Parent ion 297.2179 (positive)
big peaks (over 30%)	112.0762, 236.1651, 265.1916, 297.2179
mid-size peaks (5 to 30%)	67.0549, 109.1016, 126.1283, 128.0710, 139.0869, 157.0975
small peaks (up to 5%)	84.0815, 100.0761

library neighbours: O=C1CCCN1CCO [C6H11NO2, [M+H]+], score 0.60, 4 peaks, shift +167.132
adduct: [M+H]+
formula: C16H28N2O3
neutral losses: CH4O (methanol) to 265.1916
diagnostic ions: 84.0815 = tetrahydropyridinium (piperidine type)
smiles: C1(=O)CCC(C)(C(=O)NCC2(CCOC)CCCC2)CN1
name: N-{[1-(2-methoxyethyl)cyclopentyl]methyl}-3-methyl-6-oxopiperidine-3-carboxamide
instrument: Bruker timsTOF Pro 2
collision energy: stepped 20/40/60 eV
ccs: 169.2
